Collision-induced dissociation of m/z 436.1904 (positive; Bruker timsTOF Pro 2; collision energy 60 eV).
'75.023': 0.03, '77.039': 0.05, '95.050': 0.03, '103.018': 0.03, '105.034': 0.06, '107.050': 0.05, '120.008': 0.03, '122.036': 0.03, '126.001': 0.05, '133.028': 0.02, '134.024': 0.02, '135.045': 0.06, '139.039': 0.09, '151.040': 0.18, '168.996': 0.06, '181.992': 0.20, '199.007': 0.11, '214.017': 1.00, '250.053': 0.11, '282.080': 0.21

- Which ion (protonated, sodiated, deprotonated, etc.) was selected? [M+H]+
- What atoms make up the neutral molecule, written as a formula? C21H29N3O5S
- Major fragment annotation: 282.080 C13H16NO4S+; 214.017 C8H8NO4S+; 181.992 C7H4NO3S+
- Proposed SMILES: COc1ccc(C(=O)N2CCN(C(=O)C3CC3)CC2)cc1S(=O)(=O)NC1CCCC1
- Name: N-cyclopentyl-5-(4-cyclopropanecarbonylpiperazine-1-carbonyl)-2-methoxybenzene-1-sulfonamide
